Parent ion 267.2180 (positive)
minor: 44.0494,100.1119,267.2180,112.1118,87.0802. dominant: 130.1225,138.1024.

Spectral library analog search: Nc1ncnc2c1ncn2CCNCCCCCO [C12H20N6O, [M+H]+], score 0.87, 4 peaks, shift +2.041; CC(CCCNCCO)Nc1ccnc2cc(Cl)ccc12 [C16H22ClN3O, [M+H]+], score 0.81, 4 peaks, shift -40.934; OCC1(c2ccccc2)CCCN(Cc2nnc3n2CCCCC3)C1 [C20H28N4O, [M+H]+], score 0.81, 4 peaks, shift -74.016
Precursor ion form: [M+H]+
State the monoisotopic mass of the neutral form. 266.2107
Formulas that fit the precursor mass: C14H26N4O (+0.2 ppm), C11H27FN4O2 (-4.1 ppm)
Formula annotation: C14H26N4O
Top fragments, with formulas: 138.1024 C7H12N3+; 130.1225 C7H16NO+; 44.0494 C2H6N+
Annotated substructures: alcohol; tertiary amine
Canonical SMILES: CC(N(C)Cc1nnc2n1CCCCC2)C(C)(C)O
Which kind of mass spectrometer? Orbitrap ID-X
Energy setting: NCE 30%
